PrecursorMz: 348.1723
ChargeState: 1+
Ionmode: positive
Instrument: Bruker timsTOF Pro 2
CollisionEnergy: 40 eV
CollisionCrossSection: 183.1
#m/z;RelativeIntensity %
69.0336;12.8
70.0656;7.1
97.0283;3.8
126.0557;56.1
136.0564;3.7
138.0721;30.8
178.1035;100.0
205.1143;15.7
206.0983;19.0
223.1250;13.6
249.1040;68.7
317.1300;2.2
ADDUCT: [M+H]+
FORMULA: C18H22FN3O3
FRAGMENTS: 249.1040 C13H14FN2O2+; 223.1250 C12H16FN2O+; 206.0983 C12H13FNO+; 205.1143 C12H14FN2+; 178.1035 C11H13FN+; 138.0721 C8H9FN+; 70.0656 C4H8N+; 69.0336 C4H5O+
SMILES: CNC(=O)C1(C(=O)NC2CCCN(c3ccc(F)cc3C)C2=O)CC1
